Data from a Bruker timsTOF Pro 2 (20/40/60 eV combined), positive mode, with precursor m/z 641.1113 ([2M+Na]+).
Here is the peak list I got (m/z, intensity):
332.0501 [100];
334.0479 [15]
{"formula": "C13H15N3O2S2"}
